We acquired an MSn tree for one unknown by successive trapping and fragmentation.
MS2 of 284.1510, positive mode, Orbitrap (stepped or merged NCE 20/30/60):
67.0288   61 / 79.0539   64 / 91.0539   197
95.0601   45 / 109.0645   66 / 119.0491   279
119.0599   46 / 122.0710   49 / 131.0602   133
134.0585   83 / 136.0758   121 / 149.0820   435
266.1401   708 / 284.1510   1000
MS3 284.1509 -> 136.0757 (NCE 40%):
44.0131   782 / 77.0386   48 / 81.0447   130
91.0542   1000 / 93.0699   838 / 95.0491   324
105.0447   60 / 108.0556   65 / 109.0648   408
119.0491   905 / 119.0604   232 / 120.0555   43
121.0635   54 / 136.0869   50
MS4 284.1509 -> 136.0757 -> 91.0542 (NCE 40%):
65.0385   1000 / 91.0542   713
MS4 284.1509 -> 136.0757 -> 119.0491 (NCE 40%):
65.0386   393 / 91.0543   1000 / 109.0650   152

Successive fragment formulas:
C15H18N5O+ -(C7H8N4)-> C8H10NO+ -(CH3NO)-> C7H7+
C15H18N5O+ -(C7H8N4)-> C8H10NO+ -(H3N)-> C8H7O+
1. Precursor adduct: [M+H]+
2. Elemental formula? C15H17N5O
3. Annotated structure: CCc1nn(C)c2n[nH]c(NC(=O)c3ccc(C)cc3)c12
